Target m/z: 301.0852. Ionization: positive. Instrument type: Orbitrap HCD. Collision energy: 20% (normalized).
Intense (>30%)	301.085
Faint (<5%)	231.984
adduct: [M+H]+
formula: C15H13ClN4O
precursor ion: C15H14ClN4O+
